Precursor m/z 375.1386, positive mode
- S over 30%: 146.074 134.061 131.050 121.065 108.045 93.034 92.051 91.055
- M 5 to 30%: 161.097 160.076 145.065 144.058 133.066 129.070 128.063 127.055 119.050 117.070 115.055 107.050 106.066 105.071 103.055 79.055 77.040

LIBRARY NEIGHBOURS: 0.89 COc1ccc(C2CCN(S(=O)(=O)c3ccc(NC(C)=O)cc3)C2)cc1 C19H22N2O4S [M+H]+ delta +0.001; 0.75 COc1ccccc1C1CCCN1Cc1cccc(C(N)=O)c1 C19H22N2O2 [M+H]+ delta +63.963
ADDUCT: [M+H]+
CANDIDATE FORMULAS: C19H22N2O4S (+3.5 ppm), C9H21ClF2N10S (-3.9 ppm), C14H22F4N2O3S (+6.9 ppm); 118 CHNOPSFCl formulas within 10 ppm
FORMULA: C19H22N2O4S
FRAGMENTS: 134.061 C8H8NO+, 92.051 C6H6N+, 91.055 C7H7+
DIAGNOSTIC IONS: 91.055 = benzyl/tropylium, 77.040 = phenyl
GROUPS: amide, methoxy, sulfonamide, benzene ring, pyrrolidine
SMILES: COc1ccccc1C1CCN(S(=O)(=O)c2ccc(NC(C)=O)cc2)C1
INSTRUMENT: Bruker timsTOF Pro 2
COLLISION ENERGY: 60 eV
CCS: 186.3
